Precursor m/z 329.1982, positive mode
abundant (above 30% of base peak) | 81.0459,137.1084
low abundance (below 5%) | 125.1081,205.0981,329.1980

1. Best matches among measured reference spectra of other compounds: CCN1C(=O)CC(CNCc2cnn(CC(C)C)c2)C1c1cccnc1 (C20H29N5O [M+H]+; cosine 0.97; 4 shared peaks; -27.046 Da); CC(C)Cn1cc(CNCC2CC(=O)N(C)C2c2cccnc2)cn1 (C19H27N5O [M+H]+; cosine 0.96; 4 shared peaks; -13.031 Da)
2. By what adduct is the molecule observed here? [M+H]+
3. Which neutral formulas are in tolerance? C17H29ClN2O2 (-2.5 ppm), C18H24N4O2 (+3.0 ppm), C13H30FN2O4P (-5.5 ppm); 28 CHNOPSFCl formulas within 10 ppm
4. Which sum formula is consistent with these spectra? C18H24N4O2
5. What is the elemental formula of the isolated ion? C18H25N4O2+
6. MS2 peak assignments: 137.1084 C8H13N2+; 81.0459 C4H5N2+
7. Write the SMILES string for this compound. COCCc1ccc2oc(NCc3cnn(CC(C)C)c3)nc2c1
8. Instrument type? Bruker timsTOF Pro 2
9. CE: 20/40/60 eV combined
10. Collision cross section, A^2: 184.0
